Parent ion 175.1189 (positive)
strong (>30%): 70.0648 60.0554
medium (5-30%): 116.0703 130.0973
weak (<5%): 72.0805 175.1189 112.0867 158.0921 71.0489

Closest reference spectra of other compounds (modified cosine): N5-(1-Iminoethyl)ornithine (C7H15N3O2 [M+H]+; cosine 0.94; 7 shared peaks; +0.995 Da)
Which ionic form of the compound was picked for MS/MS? [M+H]+
Candidate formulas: C6H14N4O2 (-0.3 ppm)
Provide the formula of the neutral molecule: C6H14N4O2
Ion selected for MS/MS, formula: C6H15N4O2+
Biosynthetic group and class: Amino acids and Peptides / Small peptides
Which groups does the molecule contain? carboxylic acid; primary amine; guanidine
Identity: Arginine
What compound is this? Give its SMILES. NC(N)=NCCCC(N)C(=O)O
Has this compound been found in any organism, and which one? Caenorhabditis elegans, Streptomyces clavuligerus, Pinus ponderosa, Phaseolus vulgaris and 20 more
Which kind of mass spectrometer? Orbitrap ID-X
Collision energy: NCE 30%
